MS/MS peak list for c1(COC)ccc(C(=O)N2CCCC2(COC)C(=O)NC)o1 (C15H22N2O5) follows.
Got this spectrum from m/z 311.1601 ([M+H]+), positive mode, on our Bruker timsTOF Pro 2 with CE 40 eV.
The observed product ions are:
```text
[111.0446,404],
[114.0910,26],
[139.0395,999],
[160.0762,24],
[162.0924,32],
[188.0701,31],
[220.0979,209],
[236.0940,27]
```
CCS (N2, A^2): 170.5
